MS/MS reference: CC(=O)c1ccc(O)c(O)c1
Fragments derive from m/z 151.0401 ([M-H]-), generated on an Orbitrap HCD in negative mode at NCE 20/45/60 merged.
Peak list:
<moz>151.040 136.016 124.016 111.008 109.029 108.021</moz>
<y>100 2 2 3 14 46</y>
<label>"C8H7O3-" "C7H4O3-" "" "" "C6H5O2-" "C6H4O2-"</label>
